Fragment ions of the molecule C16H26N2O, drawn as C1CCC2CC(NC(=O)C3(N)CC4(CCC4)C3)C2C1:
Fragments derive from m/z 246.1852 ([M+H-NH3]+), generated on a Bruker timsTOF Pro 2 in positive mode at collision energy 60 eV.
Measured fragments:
strong (>30%): 67.054 [C5H7+] 77.038 [C6H5+] 79.054 [C6H7+] 81.070 [C6H9+] 91.054 [C7H7+]
medium (5-30%): 65.039 [C5H5+] 80.049 [C5H6N+] 93.059 [C6H7N+] 93.070 [C7H9+] 94.065 [C6H8N+]
CCS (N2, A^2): 162.6
